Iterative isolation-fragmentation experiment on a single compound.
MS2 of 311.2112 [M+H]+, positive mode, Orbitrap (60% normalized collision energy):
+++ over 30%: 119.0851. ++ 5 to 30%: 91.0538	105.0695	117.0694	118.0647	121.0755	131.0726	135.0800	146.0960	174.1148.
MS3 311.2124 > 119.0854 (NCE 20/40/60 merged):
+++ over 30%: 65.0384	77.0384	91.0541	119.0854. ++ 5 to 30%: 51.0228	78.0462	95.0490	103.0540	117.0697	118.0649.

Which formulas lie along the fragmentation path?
C20H27N2O+ -(C11H16N2O)-> C9H11+
FORMULA	C20H26N2O
SMILES	Cc1ccc(C(O)CN2CCN(c3ccccc3C)CC2)cc1
NAME	1-(4-METHYLPHENYL)-2-[4-(2-METHYLPHENYL)PIPERAZIN-1-YL]ETHAN-1-OL
